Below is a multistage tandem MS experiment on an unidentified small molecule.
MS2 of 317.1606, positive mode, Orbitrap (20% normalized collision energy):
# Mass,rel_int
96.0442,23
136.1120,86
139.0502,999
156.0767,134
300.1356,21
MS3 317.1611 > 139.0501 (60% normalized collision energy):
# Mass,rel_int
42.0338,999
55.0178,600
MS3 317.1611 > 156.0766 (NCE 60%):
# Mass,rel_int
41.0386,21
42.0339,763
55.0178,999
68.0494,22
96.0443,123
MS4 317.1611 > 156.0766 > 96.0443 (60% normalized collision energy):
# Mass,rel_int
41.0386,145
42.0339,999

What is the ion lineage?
C16H21N4O3+ -(C10H14N2O)-> C6H7N2O2+
C16H21N4O3+ -(C10H11NO)-> C6H10N3O2+ -(CH4N2O)-> C5H6NO+
Adduct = [M+H]+
Formula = C16H20N4O3
Smiles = CCc1ccc(NC(=O)NCc2cn(C)c(=O)[nH]c2=O)cc1C
